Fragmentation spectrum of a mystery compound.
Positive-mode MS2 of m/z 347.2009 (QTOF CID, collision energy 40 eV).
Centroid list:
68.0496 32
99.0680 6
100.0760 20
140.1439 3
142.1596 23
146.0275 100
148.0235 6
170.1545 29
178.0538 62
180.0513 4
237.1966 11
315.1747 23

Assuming [M+H]+, subtracting the adduct gives 347.2009 - 1.0073 = 346.1936 Da for the neutral.
The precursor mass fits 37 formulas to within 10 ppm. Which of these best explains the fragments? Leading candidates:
C14H24F2N6O2 +2.1 ppm, 97%
C16H30N2O4S +2.9 ppm, 97%
C14H27FN6OS -4.3 ppm, 41%
C17H23FN6O +5.4 ppm, 46%
C16H27FN2O5 +9.3 ppm, 39%
Product-ion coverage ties C16H30N2O4S with C14H24F2N6O2; formula assigned as C16H30N2O4S (+2.9 ppm, RDBE 3).
With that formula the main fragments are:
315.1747 C15H27N2O3S+, loss of methanol (CH4O)
178.0538 C6H12NO3S+, loss of C10H19NO
170.1545 C10H20NO+, loss of C6H11NO3S
146.0275 C5H8NO2S+, loss of C11H23NO2
142.1596 C9H20N+, loss of C7H11NO4S
100.0760 C5H10NO+, loss of C11H21NO3S
68.0496 C4H6N+, loss of C12H25NO4S
Annotated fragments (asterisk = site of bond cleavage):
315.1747 *C1CC(C(=O)N2CCCC(C(C)(C)C)C2)N(S(C)(=O)=O)C1
178.0538 *C1CC(OC)CN1S(C)(=O)=O
170.1545 *C(=O)N1CCCC(C(C)(C)C)C1
146.0275 *C1CC(*)N(S(C)(=O)=O)C1
Hit: 3-tert-butyl-1-[(2R,4S)-1-methanesulfonyl-4-methoxypyrrolidine-2-carbonyl]piperidine, C16H30N2O4S, N1(C(=O)C2CC(OC)CN2S(C)(=O)=O)CCCC(C(C)(C)C)C1
